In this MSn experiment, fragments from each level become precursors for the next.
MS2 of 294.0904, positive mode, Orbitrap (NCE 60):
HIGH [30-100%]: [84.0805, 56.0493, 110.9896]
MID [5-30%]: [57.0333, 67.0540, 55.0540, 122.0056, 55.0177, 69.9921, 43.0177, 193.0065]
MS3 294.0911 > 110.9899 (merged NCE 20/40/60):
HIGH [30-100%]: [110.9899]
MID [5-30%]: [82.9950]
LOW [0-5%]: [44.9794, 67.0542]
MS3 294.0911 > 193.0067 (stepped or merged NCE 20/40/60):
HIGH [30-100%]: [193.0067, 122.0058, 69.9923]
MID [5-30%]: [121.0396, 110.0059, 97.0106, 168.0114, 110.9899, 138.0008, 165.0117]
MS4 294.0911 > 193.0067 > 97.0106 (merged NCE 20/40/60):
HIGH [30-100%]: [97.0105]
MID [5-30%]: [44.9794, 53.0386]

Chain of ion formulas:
C13H16N3O3S+ -(C5H11NO)-> C8H5N2O2S+
Q: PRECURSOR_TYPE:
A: [M+H]+
Q: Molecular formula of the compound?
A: C13H15N3O3S
Q: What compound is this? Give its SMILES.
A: O=C(Nc1cc(-c2cccs2)on1)N1CCC(O)CC1
Q: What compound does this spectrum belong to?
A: 4-hydroxy-N-[5-(thiophen-2-yl)-1,2-oxazol-3-yl]piperidine-1-carboxamide
